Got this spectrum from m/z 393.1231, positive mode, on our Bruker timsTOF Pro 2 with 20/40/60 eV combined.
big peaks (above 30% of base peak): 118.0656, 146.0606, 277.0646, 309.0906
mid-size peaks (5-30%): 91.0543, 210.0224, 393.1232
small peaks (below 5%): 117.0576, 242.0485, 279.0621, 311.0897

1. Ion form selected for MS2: [M+H]+
2. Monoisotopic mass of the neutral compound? 392.1154
3. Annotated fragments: 309.0906 C14H17N2O4S+; 277.0646 C13H13N2O3S+; 242.0485 C10H12NO4S+; 210.0224 C9H8NO3S+; 146.0606 C9H8NO+; 118.0656 C8H8N+; 91.0543 C7H7+
4. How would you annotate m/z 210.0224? C9H8NO3S+
5. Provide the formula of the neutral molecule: C17H20N4O5S
6. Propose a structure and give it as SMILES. COC1CC(c2nc(C)no2)N(S(=O)(=O)c2ccc3c(c2)C(=O)NCC3)C1
